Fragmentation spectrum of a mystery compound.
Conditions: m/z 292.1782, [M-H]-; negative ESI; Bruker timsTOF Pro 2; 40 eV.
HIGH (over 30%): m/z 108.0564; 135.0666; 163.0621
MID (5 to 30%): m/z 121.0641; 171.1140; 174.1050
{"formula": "C14H23N5O2", "smiles": "c1(CNC(=O)N2CCCC(C)(OC)C2)nc(C2CC2)n[nH]1", "name": "N-[(3-cyclopropyl-1H-1,2,4-triazol-5-yl)methyl]-3-methoxy-3-methylpiperidine-1-carboxamide"}
